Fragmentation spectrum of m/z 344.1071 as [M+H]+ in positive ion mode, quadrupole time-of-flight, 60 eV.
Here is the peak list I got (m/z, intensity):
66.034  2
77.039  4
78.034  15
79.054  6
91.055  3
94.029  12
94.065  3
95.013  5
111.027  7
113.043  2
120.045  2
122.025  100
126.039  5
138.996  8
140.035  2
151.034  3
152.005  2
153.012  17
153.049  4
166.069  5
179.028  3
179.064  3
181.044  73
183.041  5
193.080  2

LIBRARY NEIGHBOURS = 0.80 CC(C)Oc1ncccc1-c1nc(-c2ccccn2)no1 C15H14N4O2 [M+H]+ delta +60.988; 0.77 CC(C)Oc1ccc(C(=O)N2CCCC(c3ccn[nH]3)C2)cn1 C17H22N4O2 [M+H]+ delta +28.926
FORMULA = C17H17N3O3S
SMILES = s1c(N(CC=C)C(=O)c2ccc(C(=O)O)cn2)nc2c1CCCC2
